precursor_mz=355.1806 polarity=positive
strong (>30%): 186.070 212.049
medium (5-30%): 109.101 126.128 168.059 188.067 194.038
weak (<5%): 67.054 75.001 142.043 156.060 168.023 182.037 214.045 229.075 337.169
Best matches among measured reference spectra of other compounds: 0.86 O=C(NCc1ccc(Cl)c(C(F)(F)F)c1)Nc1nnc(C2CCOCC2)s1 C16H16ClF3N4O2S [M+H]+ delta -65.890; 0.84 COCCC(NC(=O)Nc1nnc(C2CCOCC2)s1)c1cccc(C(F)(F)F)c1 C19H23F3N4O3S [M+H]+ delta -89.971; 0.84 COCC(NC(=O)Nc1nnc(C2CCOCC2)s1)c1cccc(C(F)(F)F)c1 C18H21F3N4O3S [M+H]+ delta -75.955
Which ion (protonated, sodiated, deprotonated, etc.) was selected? [M+H]+
Mass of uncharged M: 354.1726
Formula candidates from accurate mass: C16H32ClO4P (+1.8 ppm), C16H26N4O3S (+2.2 ppm), C15H28ClFN2O4 (+3.3 ppm), C12H22N10OS (+9.7 ppm); 50 CHNOPSFCl formulas within 10 ppm
Q: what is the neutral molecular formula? C16H26N4O3S
Major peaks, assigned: 186.070 C7H12N3OS+, 168.059 C7H10N3S+, 126.128 C8H16N+
Neutral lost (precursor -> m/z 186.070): C9H15NO2
Structure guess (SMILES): O=C(NCC1(O)CCCCCC1)Nc1nnc(C2CCOCC2)s1
Which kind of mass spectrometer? Bruker timsTOF Pro 2
Energy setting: 40 eV
Collision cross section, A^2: 190.6
